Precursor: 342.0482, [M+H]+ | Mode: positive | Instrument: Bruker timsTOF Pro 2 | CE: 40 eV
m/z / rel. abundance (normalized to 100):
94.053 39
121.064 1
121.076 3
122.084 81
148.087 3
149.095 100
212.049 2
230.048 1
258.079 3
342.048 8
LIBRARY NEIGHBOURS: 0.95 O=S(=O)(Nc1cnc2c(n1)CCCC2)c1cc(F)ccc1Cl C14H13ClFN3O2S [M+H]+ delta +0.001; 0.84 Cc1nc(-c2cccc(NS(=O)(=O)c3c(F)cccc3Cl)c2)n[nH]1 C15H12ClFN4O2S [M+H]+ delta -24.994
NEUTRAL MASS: 341.0401
FORMULA: C14H13ClFN3O2S
FRAGMENTS: 148.087 C8H10N3+; 122.084 C7H10N2+; 94.053 C5H6N2+
NAME: 2-chloro-6-fluoro-N-(5,6,7,8-tetrahydroquinoxalin-2-yl)benzene-1-sulfonamide
SMILES: O=S(=O)(Nc1cnc2c(n1)CCCC2)c1c(F)cccc1Cl
